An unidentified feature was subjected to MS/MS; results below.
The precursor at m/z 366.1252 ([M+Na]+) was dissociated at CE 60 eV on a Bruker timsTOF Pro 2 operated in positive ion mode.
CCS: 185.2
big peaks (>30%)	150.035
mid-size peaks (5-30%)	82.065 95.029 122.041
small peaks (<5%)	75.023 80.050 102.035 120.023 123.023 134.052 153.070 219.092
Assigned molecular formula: C18H21N3O2S
Proposed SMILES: O=C(CNC(=O)NC1CC1)NC(Cc1ccccc1)c1cccs1
